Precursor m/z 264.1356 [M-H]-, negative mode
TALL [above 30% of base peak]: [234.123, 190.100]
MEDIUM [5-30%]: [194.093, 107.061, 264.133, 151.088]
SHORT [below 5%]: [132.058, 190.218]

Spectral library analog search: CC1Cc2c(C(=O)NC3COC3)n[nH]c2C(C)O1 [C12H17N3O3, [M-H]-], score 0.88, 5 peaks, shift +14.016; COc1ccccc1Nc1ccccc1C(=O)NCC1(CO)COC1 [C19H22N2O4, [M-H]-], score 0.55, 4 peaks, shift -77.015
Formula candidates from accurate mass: C13H19N3O3 (+0.9 ppm), C11H21F2N3S (+1.7 ppm), C10H20FN3O4 (-3.4 ppm), C12H24ClNO3 (-6.0 ppm); 10 CHNOPSFCl formulas within 10 ppm
Which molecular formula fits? C13H19N3O3
Precursor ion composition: C13H18N3O3-
Annotate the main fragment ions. 234.123 C12H16N3O2-, 194.093 C9H12N3O2-, 107.061 C6H7N2-
Which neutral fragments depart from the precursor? CH2O (formaldehyde) to 234.123
What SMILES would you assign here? CC1Cc2c(C(=O)NC3(C)COC3)n[nH]c2C(C)O1
Instrument: Bruker timsTOF Pro 2
Which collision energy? stepped 20/40/60 eV
Collision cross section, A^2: 178.1
